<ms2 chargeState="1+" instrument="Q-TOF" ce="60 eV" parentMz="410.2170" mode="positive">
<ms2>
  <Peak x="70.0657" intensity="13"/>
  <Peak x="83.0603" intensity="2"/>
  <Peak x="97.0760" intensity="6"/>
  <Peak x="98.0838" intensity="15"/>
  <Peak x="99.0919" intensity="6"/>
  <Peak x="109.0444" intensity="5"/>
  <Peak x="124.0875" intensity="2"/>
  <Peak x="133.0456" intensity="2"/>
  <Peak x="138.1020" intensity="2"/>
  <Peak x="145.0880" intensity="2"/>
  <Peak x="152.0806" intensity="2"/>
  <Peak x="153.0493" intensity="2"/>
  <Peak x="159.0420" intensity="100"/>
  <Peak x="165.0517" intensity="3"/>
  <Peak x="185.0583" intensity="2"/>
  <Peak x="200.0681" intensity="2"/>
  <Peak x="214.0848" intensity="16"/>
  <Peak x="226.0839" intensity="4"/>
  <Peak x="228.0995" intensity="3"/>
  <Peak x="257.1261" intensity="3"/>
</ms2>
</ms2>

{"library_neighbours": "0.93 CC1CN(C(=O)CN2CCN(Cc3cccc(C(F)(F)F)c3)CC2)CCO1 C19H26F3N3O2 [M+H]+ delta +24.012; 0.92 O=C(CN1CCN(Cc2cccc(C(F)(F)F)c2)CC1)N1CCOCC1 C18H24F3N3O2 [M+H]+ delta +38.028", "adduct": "[M+H]+", "formula": "C20H26F3N5O", "smiles": "Cc1nn(C)c(C)c1NC(=O)CN1CCN(Cc2ccc(C(F)(F)F)cc2)CC1"}
